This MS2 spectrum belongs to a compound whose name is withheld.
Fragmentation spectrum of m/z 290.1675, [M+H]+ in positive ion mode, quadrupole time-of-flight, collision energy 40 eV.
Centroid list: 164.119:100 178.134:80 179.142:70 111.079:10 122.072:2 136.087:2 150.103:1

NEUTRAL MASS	289.1590
PRECURSOR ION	C16H21FN3O+
FRAGMENTS	178.134 C10H16N3+; 164.119 C9H14N3+
FORMULA	C16H20FN3O
RDBE	8
GROUPS	benzene ring, aryl fluoride
SMILES	CC(Oc1ccc(F)cc1)c1nnc2n1CC(C)(C)CC2
